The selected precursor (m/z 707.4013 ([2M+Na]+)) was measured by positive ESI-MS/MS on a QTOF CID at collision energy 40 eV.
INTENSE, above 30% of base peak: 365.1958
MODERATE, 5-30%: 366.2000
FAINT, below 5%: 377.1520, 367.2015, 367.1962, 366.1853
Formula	C19H26N4O2
